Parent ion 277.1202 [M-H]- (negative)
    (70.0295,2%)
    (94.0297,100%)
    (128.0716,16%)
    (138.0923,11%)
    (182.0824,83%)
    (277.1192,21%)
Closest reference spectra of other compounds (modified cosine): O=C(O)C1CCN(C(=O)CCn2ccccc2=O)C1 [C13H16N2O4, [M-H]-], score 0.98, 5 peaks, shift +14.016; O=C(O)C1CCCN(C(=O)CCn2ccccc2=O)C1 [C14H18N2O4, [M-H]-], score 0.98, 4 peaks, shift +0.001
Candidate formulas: C14H24ClFS (+1.3 ppm), C14H18N2O4 (+2.9 ppm), C12H20F2N2OS (+3.7 ppm), C9H19ClN6O2 (+6.0 ppm); 20 CHNOPSFCl formulas within 10 ppm
Formula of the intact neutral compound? C14H18N2O4
Structure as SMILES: CC1(C(=O)O)CCN(C(=O)CCn2ccccc2=O)C1
Structure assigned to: 3-methyl-1-[3-(2-oxo-1,2-dihydropyridin-1-yl)propanoyl]pyrrolidine-3-carboxylic acid
Instrument: Bruker timsTOF Pro 2
Energy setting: 20/40/60 eV combined
CCS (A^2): 237.4
